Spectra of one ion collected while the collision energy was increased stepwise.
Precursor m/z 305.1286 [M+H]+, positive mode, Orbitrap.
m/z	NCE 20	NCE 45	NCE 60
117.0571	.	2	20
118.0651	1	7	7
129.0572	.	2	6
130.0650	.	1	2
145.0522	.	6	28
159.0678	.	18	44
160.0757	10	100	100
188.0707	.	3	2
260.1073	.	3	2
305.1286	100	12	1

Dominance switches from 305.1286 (C19H17N2O2+) to 160.0757 (C10H10NO+) across the collision energy range.
Question: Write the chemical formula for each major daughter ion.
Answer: 160.0757 C10H10NO+; 159.0678 C10H9NO+; 145.0522 C9H7NO+; 117.0571 C8H7N+
Question: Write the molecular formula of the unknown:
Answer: C19H16N2O2
Question: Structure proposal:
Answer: COc1ccc2nccc(C(=O)N3Cc4ccccc4C3)c2c1
